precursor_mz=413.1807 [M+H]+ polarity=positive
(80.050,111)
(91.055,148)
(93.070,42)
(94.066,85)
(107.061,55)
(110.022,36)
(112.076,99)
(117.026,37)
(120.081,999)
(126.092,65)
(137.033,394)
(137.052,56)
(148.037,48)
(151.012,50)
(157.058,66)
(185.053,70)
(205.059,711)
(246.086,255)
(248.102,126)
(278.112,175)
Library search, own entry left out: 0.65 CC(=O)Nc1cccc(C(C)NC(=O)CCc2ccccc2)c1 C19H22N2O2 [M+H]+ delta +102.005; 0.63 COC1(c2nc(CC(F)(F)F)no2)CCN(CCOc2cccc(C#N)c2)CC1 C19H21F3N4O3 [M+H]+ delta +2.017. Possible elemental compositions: C19H23F3N4O3 (+2.9 ppm), C18H27F3O7 (+6.2 ppm), C22H30F2OS2 (+6.8 ppm), C18H31ClF2N2O2S (-6.9 ppm), C19H26ClF5N2 (+7.2 ppm); 136 CHNOPSFCl formulas within 10 ppm. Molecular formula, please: C19H23F3N4O3. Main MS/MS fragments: 278.112 C11H15F3N3O2+, 246.086 C10H11F3N3O+, 205.059 C8H8F3N2O+, 137.033 C4H4F3N2+, 112.076 C6H10NO+. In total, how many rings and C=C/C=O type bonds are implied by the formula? 9. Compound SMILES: c1c(C)cccc1NC(=O)CN1CCC(OC)(c2nc(CC(F)(F)F)no2)CC1. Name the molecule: 2-{4-methoxy-4-[3-(2,2,2-trifluoroethyl)-1,2,4-oxadiazol-5-yl]piperidin-1-yl}-N-(3-methylphenyl)acetamide. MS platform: Bruker timsTOF Pro 2. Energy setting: 60 eV. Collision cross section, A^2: 204.0.
